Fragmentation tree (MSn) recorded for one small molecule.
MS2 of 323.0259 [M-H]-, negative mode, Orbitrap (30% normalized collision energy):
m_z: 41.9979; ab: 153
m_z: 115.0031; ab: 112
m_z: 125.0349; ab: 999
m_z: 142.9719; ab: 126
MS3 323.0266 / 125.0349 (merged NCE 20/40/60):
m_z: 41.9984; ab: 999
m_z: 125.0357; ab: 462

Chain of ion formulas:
C14H12ClN2O3S-, minus C9H7ClOS gives C5H5N2O2-
1. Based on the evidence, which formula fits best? C14H13ClN2O3S
2. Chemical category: Benzothiophenes / 1-benzothiophenes
3. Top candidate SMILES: COc1ccc2c(Cl)c(C(=O)NNC(=O)C3CC3)sc2c1
